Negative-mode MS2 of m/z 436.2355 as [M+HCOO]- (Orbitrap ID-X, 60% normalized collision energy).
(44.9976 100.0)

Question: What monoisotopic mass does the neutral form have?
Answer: 391.2372
Question: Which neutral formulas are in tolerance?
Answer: C23H29N5O (+0.2 ppm), C15H31ClFN9 (-0.5 ppm), C22H34ClN3O (-4.5 ppm); 18 CHNOPSFCl formulas within 5 ppm
Question: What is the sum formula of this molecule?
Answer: C23H29N5O
Question: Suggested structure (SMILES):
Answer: Cc1ccc(-c2cc3c(N4CCC(C(=O)NC(C)C)CC4)nccn3n2)c(C)c1
Question: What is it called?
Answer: 1-[2-(2,4-DIMETHYLPHENYL)PYRAZOLO[1,5-A]PYRAZIN-4-YL]-N-(PROPAN-2-YL)PIPERIDINE-4-CARBOXAMIDE
